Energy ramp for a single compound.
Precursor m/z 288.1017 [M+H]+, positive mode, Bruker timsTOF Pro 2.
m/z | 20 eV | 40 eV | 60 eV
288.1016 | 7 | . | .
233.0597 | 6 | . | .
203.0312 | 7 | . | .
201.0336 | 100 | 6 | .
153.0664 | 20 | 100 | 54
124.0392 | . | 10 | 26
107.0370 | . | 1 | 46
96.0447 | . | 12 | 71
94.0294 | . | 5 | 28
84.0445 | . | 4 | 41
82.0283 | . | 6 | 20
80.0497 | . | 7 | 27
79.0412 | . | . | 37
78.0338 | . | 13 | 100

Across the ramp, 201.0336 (C7H9N2O3S+) is the base peak at the low end and 78.0338 (C5H4N+) at the high end.
Q: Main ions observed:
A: 201.0336 C7H9N2O3S+, 107.0370 C6H5NO+, 84.0445 C4H6NO+, 80.0497 C5H6N+, 78.0338 C5H4N+
Q: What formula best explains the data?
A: C11H17N3O4S
Q: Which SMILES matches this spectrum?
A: CNC(=O)c1cc(S(=O)(=O)N2CC(OC)C2)cn1C
